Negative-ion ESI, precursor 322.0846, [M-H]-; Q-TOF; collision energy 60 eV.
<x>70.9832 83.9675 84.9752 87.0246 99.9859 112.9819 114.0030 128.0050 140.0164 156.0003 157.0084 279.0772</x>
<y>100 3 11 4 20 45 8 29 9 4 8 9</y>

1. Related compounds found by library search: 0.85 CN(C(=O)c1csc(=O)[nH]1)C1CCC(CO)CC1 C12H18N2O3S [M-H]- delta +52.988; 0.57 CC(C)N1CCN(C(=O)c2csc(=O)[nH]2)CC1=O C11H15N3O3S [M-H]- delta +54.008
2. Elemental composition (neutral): C12H16F3N3O2S
3. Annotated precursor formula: C12H15F3N3O2S-
4. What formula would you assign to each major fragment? 157.0084 C5H5N2O2S-; 112.9819 C3HN2OS-; 99.9859 C3H2NOS-; 84.9752 C3HOS-; 70.9832 C2HNS-
5. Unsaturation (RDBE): 5
6. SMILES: CN(C(=O)c1csc(=O)[nH]1)C1CCN(CC(F)(F)F)CC1
7. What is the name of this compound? N-methyl-2-oxo-N-[1-(2,2,2-trifluoroethyl)piperidin-4-yl]-2,3-dihydro-1,3-thiazole-4-carboxamide
